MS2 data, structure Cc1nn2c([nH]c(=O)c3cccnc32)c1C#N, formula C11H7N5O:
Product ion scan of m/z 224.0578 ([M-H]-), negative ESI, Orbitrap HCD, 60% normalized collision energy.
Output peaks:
mz,intensity,formula
41.9981,361,CNO-
64.0062,217,
156.0437,140,C8H4N4-
170.0355,999,C9H4N3O-
171.0307,581,
181.0388,229,C9H3N5-
184.0384,156,C9H4N4O-
197.0462,340,C10H5N4O-
